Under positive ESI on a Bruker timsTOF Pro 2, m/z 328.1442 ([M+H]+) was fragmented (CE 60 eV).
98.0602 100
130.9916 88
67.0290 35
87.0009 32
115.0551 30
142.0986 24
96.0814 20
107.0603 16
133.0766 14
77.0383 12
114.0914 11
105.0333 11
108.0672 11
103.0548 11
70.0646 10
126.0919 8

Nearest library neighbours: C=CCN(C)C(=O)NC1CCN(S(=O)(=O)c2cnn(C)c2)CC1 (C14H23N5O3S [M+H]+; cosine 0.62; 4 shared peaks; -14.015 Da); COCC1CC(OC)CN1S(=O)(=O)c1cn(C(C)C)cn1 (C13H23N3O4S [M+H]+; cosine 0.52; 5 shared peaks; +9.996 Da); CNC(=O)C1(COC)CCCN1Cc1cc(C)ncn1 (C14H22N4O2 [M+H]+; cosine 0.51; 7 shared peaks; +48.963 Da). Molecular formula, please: C13H21N5O3S. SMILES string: CCC(C)n1cnc(S(=O)(=O)Nc2noc(C(C)(C)C)n2)c1. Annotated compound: 1-(butan-2-yl)-N-(5-tert-butyl-1,2,4-oxadiazol-3-yl)-1H-imidazole-4-sulfonamide.
